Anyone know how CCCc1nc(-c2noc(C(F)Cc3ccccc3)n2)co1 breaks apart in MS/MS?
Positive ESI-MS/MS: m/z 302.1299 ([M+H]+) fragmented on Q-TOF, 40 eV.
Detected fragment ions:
>30% at m/z 103.0546 [C8H7+] / 123.0609 [C8H8F+].
5-30% at m/z 77.0388 [C6H5+] / 115.0548 / 130.0659 / 135.0610 / 152.0824 [C7H10N3O+] / 157.0766 [C10H9N2+] / 158.0626.
<5% at m/z 83.0244 [C3H3N2O+] / 128.0500 / 133.0451 / 140.0501 / 150.0719 / 156.0686 [C10H8N2+] / 178.0668.
